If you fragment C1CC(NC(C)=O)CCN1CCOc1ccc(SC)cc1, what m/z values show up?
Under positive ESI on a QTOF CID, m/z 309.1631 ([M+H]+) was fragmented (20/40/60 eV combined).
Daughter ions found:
```
1) 309.1641 (100) C16H25N2O2S+
2) 250.1265 (25) C14H20NOS+
3) 139.0216 (5) C7H7OS+
4) 126.0917 (5) C7H12NO+
5) 111.1044 (8) C7H13N+
6) 111.0266 (5) C6H7S+
7) 110.0968 (7) C7H12N+
8) 96.0811 (18) C6H10N+
9) 83.0731 (12) C5H9N+
10) 82.0655 (14) C5H8N+
```
Collision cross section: 178.8
